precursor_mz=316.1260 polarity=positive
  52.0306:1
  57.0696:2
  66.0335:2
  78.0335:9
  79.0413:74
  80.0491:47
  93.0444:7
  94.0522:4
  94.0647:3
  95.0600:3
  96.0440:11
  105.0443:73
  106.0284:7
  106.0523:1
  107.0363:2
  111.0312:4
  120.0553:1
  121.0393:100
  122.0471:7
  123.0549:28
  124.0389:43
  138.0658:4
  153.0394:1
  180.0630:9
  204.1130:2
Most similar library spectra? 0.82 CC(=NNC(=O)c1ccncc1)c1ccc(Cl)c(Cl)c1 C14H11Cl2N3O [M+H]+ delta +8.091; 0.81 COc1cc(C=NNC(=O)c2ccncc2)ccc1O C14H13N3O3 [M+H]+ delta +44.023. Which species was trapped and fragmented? [M+H]+. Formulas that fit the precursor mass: C13H27Cl2NOS (-1.0 ppm), C14H16F3N3O2 (-2.3 ppm), C16H20ClF2NO (-4.5 ppm); 22 CHNOPSFCl formulas within 5 ppm. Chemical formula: C14H16F3N3O2. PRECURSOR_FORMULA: C14H17F3N3O2+. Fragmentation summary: 123.0549 C6H7N2O+; 121.0393 C6H5N2O+; 105.0443 C6H5N2+; 80.0491 C5H6N+; 79.0413 C5H5N+. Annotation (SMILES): CC(C)CC1=NN(C(=O)c2ccncc2)C(O)(C(F)(F)F)C1. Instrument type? Orbitrap ID-X. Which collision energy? 60% (normalized).
